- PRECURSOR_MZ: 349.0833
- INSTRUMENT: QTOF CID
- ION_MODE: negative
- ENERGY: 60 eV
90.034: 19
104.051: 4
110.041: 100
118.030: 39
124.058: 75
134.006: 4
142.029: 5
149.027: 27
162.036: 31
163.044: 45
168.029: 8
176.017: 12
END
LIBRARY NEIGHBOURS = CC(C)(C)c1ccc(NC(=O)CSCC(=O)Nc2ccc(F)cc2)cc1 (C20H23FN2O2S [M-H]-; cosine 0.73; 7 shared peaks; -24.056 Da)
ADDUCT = [M-H]-
NEUTRAL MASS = 350.0901
FORMULA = C17H16F2N2O2S
SMILES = Cc1ccc(NC(=O)CSCC(=O)Nc2ccccc2F)cc1F
NAME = N-(3-fluoro-4-methylphenyl)-2-({[(2-fluorophenyl)carbamoyl]methyl}sulfanyl)acetamide
